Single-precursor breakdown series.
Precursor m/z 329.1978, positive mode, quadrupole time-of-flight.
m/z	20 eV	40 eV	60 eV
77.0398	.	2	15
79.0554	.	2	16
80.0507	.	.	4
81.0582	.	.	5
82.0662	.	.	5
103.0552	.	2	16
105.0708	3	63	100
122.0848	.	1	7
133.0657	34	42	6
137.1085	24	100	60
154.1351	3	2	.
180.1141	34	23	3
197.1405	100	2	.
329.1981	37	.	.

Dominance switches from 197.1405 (C9H17N4O+) to 105.0708 (C8H9+) across the collision energy range.
Adduct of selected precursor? [M+H]+
Product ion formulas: 197.1405 C9H17N4O+, 180.1141 C9H14N3O+, 137.1085 C8H13N2+, 133.0657 C9H9O+, 105.0708 C8H9+, 103.0552 C8H7+, 79.0554 C6H7+, 77.0398 C6H5+
Formula: C18H24N4O2
Q: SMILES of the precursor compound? Cc1nn(C)c(C)c1CCNC(=O)NC1c2ccccc2OC1C
